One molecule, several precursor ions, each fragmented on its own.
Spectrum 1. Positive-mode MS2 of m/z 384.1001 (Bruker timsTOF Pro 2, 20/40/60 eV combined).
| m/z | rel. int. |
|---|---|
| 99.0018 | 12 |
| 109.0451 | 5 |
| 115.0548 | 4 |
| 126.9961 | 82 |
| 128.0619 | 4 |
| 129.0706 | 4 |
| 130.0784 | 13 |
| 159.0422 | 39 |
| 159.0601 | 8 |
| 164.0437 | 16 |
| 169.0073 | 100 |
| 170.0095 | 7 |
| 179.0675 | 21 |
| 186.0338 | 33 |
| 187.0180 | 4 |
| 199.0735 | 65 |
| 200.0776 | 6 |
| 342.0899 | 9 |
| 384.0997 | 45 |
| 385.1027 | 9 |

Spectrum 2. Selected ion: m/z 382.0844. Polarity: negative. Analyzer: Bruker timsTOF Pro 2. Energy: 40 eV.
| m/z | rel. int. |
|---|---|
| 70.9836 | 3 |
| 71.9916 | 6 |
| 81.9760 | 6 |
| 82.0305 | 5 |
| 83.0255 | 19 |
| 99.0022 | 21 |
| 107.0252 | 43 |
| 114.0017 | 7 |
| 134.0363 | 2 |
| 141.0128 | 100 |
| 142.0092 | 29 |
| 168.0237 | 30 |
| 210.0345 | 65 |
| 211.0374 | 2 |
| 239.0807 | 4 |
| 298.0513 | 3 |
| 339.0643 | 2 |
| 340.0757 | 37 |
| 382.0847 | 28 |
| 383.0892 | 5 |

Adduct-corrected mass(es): 383.0928 from 384.1001 as [M+H]+, 383.0917 from 382.0844 as [M-H]-.
1. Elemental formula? C17H16F3N3O2S
2. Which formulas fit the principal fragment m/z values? from the [M+H]+ precursor, 342.0899 C15H15F3N3OS+, 199.0735 C11H10F3+, 169.0073 C6H5N2O2S+, 159.0422 C8H6F3+, 126.9961 C4H3N2OS+
3. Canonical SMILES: CC(=O)Nc1nc(C(=O)NC2CC(c3ccc(C(F)(F)F)cc3)C2)cs1
